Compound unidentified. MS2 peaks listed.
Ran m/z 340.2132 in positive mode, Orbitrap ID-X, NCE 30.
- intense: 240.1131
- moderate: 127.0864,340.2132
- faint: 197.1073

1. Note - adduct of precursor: [M+H]+
2. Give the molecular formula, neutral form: C19H25N5O
3. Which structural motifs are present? tertiary amine, urea, pyridine, piperidine, piperazine
4. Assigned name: 2-[1-(4-methylpiperazine-1-carbonyl)piperidin-4-yl]-1,8-naphthyridine
5. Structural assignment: CN1CCN(C(=O)N2CCC(c3ccc4cccnc4n3)CC2)CC1
